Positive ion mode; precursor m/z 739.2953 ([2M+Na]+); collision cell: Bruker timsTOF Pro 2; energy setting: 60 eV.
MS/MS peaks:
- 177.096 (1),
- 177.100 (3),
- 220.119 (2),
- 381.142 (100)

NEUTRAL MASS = 358.1529
FORMULA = C19H22N2O5
FRAGMENTS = 381.142 C19H22N2NaO5+; 177.100 C8H14N2NaO+
GROUPS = amide; lactam; benzene ring
SMILES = CCCN1CCCN(C(=O)COc2ccc3ccc(=O)oc3c2)CC1=O
